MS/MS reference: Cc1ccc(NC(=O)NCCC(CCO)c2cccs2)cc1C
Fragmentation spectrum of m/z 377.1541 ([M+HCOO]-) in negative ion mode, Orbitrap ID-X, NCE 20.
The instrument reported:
[44.9977,100] [210.0585,33](C10H12NO2S-) [331.1478,11](C18H23N2O2S-)
